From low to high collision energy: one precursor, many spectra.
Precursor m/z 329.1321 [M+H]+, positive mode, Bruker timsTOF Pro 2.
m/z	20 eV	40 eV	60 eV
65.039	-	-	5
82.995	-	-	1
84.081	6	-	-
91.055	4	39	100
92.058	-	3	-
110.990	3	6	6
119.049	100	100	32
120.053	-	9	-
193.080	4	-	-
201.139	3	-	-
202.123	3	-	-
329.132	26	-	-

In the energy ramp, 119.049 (C8H7O+) starts as the base peak and 91.055 (C7H7+) ends as it.
Q: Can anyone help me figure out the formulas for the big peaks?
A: 119.049 C8H7O+, 91.055 C7H7+
Q: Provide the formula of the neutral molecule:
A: C18H20N2O2S
Q: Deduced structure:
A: Cc1ccc(C(=O)N2CCC(NC(=O)c3ccsc3)CC2)cc1
